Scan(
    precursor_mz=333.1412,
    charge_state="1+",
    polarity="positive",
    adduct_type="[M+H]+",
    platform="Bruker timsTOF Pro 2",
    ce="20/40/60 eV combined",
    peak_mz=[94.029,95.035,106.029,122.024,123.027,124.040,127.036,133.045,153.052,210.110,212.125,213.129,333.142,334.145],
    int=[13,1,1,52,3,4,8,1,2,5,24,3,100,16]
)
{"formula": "C18H18F2N2O2", "fragments": "212.125 C12H16F2N+; 210.110 C12H14F2N+; 127.036 C7H5F2+; 122.024 C6H4NO2+; 94.029 C5H4NO+", "groups": "amide, benzene ring, pyridine, piperidine, aryl fluoride", "smiles": "O=C(c1ccc(O)nc1)N1CCC(Cc2cccc(F)c2F)CC1"}
